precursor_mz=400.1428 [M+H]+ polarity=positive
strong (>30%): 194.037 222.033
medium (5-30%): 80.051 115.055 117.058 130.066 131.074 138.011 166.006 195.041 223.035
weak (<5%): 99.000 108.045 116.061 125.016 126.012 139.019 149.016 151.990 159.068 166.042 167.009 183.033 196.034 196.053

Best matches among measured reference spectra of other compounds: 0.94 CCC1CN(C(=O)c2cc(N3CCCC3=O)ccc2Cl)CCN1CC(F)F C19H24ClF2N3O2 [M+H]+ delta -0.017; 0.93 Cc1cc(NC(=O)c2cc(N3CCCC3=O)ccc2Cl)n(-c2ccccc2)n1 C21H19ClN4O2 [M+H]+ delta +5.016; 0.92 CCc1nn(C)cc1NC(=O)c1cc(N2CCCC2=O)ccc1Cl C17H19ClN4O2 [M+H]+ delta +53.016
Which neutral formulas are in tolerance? C14H28Cl2N5O2P (-0.6 ppm), C21H22ClN3O3 (+1.4 ppm), C19H21F4N3S (-9.3 ppm); 135 CHNOPSFCl formulas within 10 ppm
Formula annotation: C21H22ClN3O3
Assign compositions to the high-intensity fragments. 222.033 C11H9ClNO2+; 194.037 C10H9ClNO+; 166.006 C8H5ClNO+; 138.011 C7H5ClN+; 131.074 C9H9N+; 130.066 C9H8N+; 117.058 C8H7N+; 80.051 C5H6N+
Name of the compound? 2-chloro-N-{[2-(cyclopropylmethoxy)pyridin-4-yl]methyl}-5-(2-oxopyrrolidin-1-yl)benzamide
Predicted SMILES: C1(=O)CCCN1c1ccc(Cl)c(C(=O)NCc2ccnc(OCC3CC3)c2)c1
Which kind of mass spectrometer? Bruker timsTOF Pro 2
Which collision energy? 60 eV
Collision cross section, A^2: 196.3
